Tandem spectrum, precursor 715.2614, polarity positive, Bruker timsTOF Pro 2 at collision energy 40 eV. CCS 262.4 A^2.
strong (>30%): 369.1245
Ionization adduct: [2M+Na]+
What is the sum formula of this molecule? C18H22N2O3S
